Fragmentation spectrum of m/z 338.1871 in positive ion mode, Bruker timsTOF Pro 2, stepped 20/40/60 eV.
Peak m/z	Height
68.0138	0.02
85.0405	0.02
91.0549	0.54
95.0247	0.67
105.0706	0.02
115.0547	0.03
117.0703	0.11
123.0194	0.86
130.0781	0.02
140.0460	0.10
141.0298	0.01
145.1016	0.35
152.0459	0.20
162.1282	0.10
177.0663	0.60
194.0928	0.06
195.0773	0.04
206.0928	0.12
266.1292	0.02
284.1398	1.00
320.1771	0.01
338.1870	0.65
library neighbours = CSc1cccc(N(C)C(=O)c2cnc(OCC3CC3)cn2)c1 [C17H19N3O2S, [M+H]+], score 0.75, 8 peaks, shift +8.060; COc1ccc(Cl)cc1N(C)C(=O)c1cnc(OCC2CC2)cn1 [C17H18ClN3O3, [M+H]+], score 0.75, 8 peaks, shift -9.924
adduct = [M+H]+
neutral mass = 337.1790
candidate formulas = C20H23N3O2 (+2.4 ppm), C18H28NO3P (-2.5 ppm), C12H28ClN7S (-5.1 ppm); 30 CHNOPSFCl formulas within 10 ppm
formula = C20H23N3O2
fragments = 284.1398 C16H18N3O2+, 177.0663 C9H9N2O2+, 123.0194 C5H3N2O2+, 95.0247 C4H3N2O+, 91.0549 C7H7+
groups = amide; benzene ring; pyrrolidine
smiles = O=C(c1cnc(OCC2CC2)cn1)N1CCCC1Cc1ccccc1
name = 2-(2-benzylpyrrolidine-1-carbonyl)-5-(cyclopropylmethoxy)pyrazine
